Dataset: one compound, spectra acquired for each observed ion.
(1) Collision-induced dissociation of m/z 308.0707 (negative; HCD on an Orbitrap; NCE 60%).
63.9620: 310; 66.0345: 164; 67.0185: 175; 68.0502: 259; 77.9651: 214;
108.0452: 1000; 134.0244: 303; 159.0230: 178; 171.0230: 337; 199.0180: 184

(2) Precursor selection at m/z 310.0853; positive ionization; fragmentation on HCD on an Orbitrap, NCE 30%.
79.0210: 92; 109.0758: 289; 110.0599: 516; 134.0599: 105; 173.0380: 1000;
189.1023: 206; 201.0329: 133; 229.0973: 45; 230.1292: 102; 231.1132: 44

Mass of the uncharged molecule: 309.0780 from 308.0707 as [M-H]-, 309.0780 from 310.0853 as [M+H]+.
- Molecular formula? C13H15N3O4S
- Fragment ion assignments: from the [M-H]- precursor, 171.0230 C6H7N2O2S-; 134.0244 C7H4NO2-; 108.0452 C6H6NO-; 68.0502 C4H6N-; 63.9620 O2S-
- Structure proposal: N(C(=O)CC1=C(C)NS(=O)(=O)N=C1C)c1cccc(O)c1
